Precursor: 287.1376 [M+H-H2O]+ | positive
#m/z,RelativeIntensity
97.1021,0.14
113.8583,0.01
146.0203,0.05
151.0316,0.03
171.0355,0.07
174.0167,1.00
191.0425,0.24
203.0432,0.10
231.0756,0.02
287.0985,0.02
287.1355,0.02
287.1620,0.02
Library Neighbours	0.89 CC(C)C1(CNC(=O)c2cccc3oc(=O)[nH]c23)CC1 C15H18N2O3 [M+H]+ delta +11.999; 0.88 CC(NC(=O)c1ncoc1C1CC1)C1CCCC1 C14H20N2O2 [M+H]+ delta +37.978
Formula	C14H19F3N2O2
Precursor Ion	C14H18F3N2O+
Fragments	203.0432 C8H6F3N2O+; 191.0425 C7H6F3N2O+; 174.0167 C7H3F3NO+; 151.0316 C7H4FN2O+; 146.0203 C6H3F3N+; 97.1021 C7H13+
Smiles	CCC(C)(CNC(=O)c1cccnc1C(F)(F)F)C(C)O
Instrument	Bruker timsTOF Pro 2
Collision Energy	20 eV
Ccs	163.8
